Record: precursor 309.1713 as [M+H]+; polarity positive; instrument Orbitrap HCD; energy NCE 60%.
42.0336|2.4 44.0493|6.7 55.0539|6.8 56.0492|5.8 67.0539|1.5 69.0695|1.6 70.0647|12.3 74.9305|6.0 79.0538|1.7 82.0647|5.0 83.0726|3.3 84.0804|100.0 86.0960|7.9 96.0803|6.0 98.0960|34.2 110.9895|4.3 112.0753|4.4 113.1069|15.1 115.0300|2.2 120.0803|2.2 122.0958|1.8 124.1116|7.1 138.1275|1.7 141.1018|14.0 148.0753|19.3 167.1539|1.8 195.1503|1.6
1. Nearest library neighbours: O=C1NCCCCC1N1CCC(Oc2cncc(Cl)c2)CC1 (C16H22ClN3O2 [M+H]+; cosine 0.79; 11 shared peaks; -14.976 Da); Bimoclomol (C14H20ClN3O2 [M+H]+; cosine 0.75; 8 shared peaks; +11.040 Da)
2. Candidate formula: C15H21FN4O2
3. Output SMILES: O=C1NCCCCC1N1CCC(Oc2ncc(F)cn2)CC1
